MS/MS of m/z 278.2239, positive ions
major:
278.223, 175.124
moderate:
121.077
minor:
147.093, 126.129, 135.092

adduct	[M+H]+
formula	C16H27N3O
smiles	CCC(C)(O)CNC1CCN(Cc2ccccn2)CC1
instrument	Bruker timsTOF Pro 2
collision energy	20 eV
